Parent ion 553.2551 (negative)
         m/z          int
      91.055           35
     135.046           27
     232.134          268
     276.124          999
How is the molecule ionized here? [2M-H]-. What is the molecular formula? C15H19NO4. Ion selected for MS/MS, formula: C30H37N2O8-. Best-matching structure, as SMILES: CC1(NC(=O)Cc2cccc(C(=O)O)c2)CCOCC1. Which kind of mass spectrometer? Bruker timsTOF Pro 2. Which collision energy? 20/40/60 eV combined. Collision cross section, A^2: 232.2.
